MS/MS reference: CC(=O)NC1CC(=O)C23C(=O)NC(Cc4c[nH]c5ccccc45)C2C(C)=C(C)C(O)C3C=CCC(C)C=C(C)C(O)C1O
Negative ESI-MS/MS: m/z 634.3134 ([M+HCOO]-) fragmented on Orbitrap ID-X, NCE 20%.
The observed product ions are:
[101.024,100] [427.236,5] [529.269,34]
